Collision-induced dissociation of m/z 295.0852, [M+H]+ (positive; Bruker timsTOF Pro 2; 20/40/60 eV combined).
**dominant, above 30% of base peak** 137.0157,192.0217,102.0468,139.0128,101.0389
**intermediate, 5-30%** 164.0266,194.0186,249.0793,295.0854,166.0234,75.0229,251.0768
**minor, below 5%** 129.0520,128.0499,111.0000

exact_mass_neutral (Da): 294.0771
Which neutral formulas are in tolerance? C14H15ClN2O3 (+2.7 ppm), C12H19FO3S2 (+6.7 ppm), C9H12F6N2O2 (-8.1 ppm), C17H11FN2O2 (-8.6 ppm); 51 CHNOPSFCl formulas within 10 ppm
Anyone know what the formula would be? C14H15ClN2O3
Calculate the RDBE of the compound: 8
Q: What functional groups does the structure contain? carboxylic acid; tertiary amine; benzene ring; aryl chloride
Putative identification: 2-({[2-(3-chlorophenyl)-1,3-oxazol-4-yl]methyl}(methyl)amino)propanoic acid
Structure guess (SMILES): CC(C(=O)O)N(C)Cc1coc(-c2cccc(Cl)c2)n1
